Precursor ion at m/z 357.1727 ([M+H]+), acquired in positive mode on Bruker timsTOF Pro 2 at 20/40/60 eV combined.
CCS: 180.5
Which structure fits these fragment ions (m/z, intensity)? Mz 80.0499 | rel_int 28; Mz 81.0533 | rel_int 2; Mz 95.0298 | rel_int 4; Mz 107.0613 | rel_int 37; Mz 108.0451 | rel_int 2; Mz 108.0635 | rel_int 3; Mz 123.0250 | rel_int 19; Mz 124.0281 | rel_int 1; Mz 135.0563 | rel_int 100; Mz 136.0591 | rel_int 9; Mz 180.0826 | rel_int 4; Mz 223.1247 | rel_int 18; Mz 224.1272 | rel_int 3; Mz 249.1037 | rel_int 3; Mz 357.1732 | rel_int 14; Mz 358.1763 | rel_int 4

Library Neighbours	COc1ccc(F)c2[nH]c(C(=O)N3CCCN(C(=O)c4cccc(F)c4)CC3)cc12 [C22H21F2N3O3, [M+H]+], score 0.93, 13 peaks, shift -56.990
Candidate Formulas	C19H21FN4O2 (+1.6 ppm), C12H29N4O4PS (+2.0 ppm), C19H29FOS2 (+2.9 ppm), C14H22ClFN8 (+4.0 ppm); 63 CHNOPSFCl formulas within 10 ppm
Formula	C19H21FN4O2
Fragments	223.1247 C12H16FN2O+, 180.0826 C10H11FNO+, 123.0250 C7H4FO+, 95.0298 C6H4F+, 80.0499 C5H6N+
Smiles	O=C(c1ccc(F)cc1)N1CCCN(C(=O)c2c[nH]nc2C2CC2)CC1
